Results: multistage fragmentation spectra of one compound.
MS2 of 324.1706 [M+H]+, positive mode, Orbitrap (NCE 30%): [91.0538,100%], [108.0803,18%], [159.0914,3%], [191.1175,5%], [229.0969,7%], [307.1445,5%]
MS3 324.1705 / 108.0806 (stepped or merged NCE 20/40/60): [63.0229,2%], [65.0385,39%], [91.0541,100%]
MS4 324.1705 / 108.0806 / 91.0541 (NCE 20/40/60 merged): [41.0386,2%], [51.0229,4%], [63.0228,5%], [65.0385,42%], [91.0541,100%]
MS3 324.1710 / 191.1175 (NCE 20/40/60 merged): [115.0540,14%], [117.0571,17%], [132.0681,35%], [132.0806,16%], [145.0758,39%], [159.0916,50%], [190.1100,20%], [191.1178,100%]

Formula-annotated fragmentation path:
C19H22N3O2+, minus C12H12N2O2 gives C7H10N+, minus H3N gives C7H7+
C19H22N3O2+, minus C8H7NO gives C11H15N2O+
Question: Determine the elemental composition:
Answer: C19H21N3O2
Question: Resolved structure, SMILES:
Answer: COCCn1ccc2c(NC(=O)NCc3ccccc3)cccc21
